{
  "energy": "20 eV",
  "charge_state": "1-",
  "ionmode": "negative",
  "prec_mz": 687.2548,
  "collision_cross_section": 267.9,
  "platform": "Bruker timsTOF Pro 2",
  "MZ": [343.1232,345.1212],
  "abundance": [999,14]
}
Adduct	[2M-H]-
Neutral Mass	344.1307
Formula	C17H20N4O2S
